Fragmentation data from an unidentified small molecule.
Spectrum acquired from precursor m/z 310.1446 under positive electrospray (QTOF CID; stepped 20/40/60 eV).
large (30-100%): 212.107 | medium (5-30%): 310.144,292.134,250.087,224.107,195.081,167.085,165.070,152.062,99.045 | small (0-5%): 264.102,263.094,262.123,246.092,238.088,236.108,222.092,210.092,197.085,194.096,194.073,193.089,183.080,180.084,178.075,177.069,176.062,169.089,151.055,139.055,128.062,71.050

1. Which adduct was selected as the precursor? [M+H]+
2. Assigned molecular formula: C19H19NO3
3. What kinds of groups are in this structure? amide, benzene ring
4. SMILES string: O=C(Nc1cccc(-c2ccc3c(c2)CCO3)c1)C1CCOC1
